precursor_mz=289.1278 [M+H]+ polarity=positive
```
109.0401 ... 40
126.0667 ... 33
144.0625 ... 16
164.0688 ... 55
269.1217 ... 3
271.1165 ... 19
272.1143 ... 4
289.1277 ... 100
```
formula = C12H15F3N4O
groups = amide; secondary amine; piperidine; pyrrolidine; pyrazole; trifluoromethyl
name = rac-1-methyl-N-{[(1R,5S)-5-(trifluoromethyl)-3-azabicyclo[3.1.0]hexan-1-yl]methyl}-1H-pyrazole-3-carboxamide
smiles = Cn1ccc(C(=O)NCC23CNCC2(C(F)(F)F)C3)n1
instrument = Bruker timsTOF Pro 2
collision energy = 20 eV
ccs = 158.8
